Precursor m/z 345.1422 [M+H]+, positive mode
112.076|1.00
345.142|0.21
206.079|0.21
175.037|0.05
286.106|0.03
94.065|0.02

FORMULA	C16H19F3N2O3
FRAGMENTS	206.079 C9H11F3NO+, 175.037 C8H6F3O+, 112.076 C6H10NO+
GROUPS	amide; secondary amine; benzene ring; pyrrolidine; trifluoromethyl
SMILES	CN(Cc1ccc(OC(F)(F)F)cc1)C(=O)C1CC2OCCC2N1
INSTRUMENT	Orbitrap ID-X
COLLISION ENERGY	NCE 20
